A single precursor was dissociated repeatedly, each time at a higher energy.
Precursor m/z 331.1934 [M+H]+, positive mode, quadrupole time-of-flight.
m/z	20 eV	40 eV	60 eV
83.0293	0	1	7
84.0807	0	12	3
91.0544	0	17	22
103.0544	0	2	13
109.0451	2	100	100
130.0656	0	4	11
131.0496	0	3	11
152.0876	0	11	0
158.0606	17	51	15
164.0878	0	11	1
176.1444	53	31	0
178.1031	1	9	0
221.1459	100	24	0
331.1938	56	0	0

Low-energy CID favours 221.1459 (C13H18FN2+), whereas high-energy CID favours 109.0451 (C7H6F+).
{"fragments": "221.1459 C13H18FN2+; 164.0878 C10H11FN+; 152.0876 C9H11FN+; 130.0656 C9H8N+; 109.0451 C7H6F+; 103.0544 C8H7+; 91.0544 C7H7+; 84.0807 C5H10N+", "formula": "C18H23FN4O", "smiles": "Fc1ccc(CN2CCCN(Cc3nc(C4CC4)no3)CC2)cc1"}
